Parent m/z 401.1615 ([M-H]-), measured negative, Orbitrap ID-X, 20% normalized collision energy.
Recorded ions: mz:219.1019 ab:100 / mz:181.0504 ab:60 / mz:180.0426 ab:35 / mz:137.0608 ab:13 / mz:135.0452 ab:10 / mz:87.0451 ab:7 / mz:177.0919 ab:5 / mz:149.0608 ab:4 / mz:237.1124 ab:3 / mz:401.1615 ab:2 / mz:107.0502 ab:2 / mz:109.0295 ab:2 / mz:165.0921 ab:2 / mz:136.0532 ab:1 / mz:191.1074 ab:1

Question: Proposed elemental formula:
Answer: C22H26O7
Question: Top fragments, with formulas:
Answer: 219.1019 C13H15O3-, 181.0504 C9H9O4-, 180.0426 C9H8O4-
Question: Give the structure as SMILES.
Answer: CCCC1=CC2=C(CO1)C(=O)C(C)(OC(=O)c1c(C)cc(OC)cc1O)C(O)C2
